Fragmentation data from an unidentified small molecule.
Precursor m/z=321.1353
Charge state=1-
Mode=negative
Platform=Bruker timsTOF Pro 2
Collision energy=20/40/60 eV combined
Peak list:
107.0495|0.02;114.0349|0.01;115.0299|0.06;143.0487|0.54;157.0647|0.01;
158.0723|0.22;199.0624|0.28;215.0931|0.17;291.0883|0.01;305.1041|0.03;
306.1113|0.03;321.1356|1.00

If [M-H]- is correct, the neutral compound is 321.1353 + 1.0073 = 322.1426 Da.
We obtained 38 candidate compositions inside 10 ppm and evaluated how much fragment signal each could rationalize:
C18H18N4O2 -1.2 ppm, 100%
C13H19ClN8 +1.4 ppm, 100%
C11H15FN10O +3.5 ppm, 100%
C15H19FN4O3 -4.8 ppm, 100%
Same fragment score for C18H18N4O2 and C13H19ClN8; reported formula C18H18N4O2 (error -1.2 ppm, RDBE 12).
The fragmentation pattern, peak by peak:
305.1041 C17H13N4O2-, loss of CH4
215.0931 C11H11N4O-, loss of C7H6O
199.0624 C10H7N4O-, loss of C8H10O
Cleavage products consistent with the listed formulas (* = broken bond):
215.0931 *CN(C)C(=O)c1ccc(-c2ncn[nH]2)cc1
199.0624 *N(C)C(=O)c1ccc(-c2ncn[nH]2)cc1
Note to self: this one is COc1cccc(CN(C)C(=O)c2ccc(-c3ncn[nH]3)cc2)c1, C18H18N4O2.
